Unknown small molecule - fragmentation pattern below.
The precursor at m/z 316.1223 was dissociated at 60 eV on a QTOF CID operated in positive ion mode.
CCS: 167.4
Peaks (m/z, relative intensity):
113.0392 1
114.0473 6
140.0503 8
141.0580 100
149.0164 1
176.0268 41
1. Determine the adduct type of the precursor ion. [M+H]+
2. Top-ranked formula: C17H18ClN3O
3. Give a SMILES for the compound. N1(Cc2c(Cl)ccc3cccnc23)CCCC2C(=O)NCC21
